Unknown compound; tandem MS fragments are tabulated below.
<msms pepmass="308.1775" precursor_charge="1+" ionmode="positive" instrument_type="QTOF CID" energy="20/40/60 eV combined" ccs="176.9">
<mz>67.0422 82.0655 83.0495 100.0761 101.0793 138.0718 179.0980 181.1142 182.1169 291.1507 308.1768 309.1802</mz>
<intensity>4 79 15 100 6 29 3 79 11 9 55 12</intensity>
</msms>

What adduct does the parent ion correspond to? [M+H]+
Write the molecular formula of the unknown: C16H22FN3O2
Write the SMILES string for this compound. c1(N2CCN(C(=O)C3(N)CCC(O)C3)CC2)ccccc1F
